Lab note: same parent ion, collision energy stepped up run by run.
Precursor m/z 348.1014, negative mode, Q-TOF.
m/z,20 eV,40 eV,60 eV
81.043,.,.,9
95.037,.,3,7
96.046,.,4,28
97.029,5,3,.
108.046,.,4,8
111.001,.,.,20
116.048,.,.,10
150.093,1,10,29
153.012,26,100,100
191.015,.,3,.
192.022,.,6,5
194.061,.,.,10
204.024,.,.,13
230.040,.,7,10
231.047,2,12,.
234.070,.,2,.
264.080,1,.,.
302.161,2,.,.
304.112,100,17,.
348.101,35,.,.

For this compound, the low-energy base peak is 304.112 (C17H19ClNO2-) and the high-energy base peak is 153.012 (C8H6ClO-).
Question: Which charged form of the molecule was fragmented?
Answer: [M-H]-
Question: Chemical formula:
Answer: C18H20ClNO4
Question: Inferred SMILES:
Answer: c1cc(C(=O)O)oc1CN1CC(c2cccc(Cl)c2)OCC1(C)C
